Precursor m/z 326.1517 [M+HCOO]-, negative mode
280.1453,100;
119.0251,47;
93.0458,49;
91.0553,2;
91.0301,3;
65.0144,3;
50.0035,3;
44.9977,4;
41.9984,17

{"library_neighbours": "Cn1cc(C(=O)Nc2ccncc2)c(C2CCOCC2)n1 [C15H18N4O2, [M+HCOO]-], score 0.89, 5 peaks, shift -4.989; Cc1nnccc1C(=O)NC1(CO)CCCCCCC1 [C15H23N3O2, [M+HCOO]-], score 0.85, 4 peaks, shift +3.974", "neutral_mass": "281.1528", "formula": "C17H19N3O", "precursor_ion": "C18H20N3O3-", "fragments": "280.1453 C17H18N3O-, 119.0251 C6H3N2O-, 93.0458 C5H5N2-", "neutral_losses": "CH2O2 (formic acid from the adduct) to 280.1453", "smiles": "O=C(Nc1ccncc1)N1CCC(Cc2ccccc2)C1", "instrument": "Orbitrap ID-X, MSn scans merged into one pseudo-MS2", "collision_energy": "merged NCE 15/20/40/60"}
